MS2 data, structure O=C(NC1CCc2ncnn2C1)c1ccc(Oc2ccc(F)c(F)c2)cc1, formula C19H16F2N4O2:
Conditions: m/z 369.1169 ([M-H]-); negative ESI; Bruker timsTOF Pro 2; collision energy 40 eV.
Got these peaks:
intense:
120.0576; 129.0164 [C6H3F2O-]; 205.0476 [C12H7F2O-]
moderate:
82.0420; 163.0640; 247.0584 [C14H9F2O2-]; 248.0526 [C13H8F2NO2-]; 288.0863 [C16H12F2NO2-]; 369.1165 [C19H15F2N4O2-]
faint:
106.0405 [C5H4N3-]; 108.0571 [C5H6N3-]; 163.0598
Ion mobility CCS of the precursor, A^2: 193.9
